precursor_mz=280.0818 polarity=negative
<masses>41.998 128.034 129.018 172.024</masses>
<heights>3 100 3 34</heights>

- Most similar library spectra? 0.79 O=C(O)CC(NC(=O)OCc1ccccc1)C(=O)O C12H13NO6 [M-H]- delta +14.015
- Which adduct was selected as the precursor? [M-H]-
- Monoisotopic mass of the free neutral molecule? 281.0899
- So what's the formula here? C13H15NO6
- Elemental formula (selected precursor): C13H14NO6-
- What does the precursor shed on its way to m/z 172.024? C7H8O
- Which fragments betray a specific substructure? 41.998 = cyanate
- Name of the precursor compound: N-[(Benzyloxy)carbonyl]glutamic acid
- Compound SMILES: O=C(O)CCC(NC(=O)OCc1ccccc1)C(=O)O
- MS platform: Orbitrap ID-X
- CE: 20% (normalized)
